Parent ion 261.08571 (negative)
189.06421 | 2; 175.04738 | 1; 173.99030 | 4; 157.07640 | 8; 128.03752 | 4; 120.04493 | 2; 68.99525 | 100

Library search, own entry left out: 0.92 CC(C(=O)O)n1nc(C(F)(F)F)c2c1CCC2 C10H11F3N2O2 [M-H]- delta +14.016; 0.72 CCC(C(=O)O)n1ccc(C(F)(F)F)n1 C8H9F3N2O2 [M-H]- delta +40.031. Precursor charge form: [M-H]-. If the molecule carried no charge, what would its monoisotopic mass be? 262.0929. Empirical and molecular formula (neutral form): C11H13F3N2O2. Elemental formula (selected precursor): C11H12F3N2O2-. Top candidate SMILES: CCC(C(=O)O)n1nc(C(F)(F)F)c2c1CCC2. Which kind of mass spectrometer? Orbitrap ID-X. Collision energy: NCE 60%.
